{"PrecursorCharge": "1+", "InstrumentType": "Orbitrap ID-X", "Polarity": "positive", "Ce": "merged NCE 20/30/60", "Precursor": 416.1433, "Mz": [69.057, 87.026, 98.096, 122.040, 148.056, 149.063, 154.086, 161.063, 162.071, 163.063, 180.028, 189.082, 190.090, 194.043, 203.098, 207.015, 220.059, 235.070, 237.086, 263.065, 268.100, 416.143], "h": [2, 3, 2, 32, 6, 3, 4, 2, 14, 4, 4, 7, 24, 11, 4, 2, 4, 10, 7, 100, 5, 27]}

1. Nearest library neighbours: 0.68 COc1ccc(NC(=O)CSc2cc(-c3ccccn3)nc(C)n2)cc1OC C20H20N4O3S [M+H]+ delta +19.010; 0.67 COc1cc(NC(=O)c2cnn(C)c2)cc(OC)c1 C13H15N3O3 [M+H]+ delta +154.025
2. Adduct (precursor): [M+H]+
3. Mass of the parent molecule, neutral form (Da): 415.1366
4. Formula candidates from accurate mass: C16H23ClFN7OS (+0.7 ppm), C21H22FN3O3S (-1.4 ppm), C15H27ClF5NO2S (-2.6 ppm), C16H25F3NO6P (-2.7 ppm); 81 CHNOPSFCl formulas within 5 ppm
5. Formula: C21H22FN3O3S
6. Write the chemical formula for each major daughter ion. 263.065 C13H12FN2OS+; 162.071 C10H9FN+; 122.040 C7H5FN+
7. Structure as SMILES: COc1ccc(NC(=O)CSC2=NC(C)(C)N=C2c2cccc(F)c2)cc1OC
